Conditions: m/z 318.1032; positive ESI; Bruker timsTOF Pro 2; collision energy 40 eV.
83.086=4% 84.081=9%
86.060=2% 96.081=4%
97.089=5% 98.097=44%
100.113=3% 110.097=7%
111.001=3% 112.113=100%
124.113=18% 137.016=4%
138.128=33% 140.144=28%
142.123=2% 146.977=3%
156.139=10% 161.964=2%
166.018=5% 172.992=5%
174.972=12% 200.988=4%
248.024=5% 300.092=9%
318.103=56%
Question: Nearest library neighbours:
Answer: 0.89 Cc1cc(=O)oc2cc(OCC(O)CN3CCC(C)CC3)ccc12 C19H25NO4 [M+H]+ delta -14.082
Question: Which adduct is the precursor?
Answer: [M+H]+
Question: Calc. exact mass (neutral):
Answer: 317.0949
Question: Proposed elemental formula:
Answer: C15H21Cl2NO2
Question: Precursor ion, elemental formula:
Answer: C15H22Cl2NO2+
Question: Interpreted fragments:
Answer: 140.144 C9H18N+, 138.128 C9H16N+, 124.113 C8H14N+, 112.113 C7H14N+, 98.097 C6H12N+
Question: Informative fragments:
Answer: 84.081 = tetrahydropyridinium (piperidine type)
Question: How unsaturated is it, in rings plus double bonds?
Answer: 5
Question: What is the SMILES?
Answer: CC1CCCCN1CC(O)COc1cc(Cl)ccc1Cl
Question: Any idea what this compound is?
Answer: 1-(2,5-dichlorophenoxy)-3-(2-methylpiperidin-1-yl)propan-2-ol
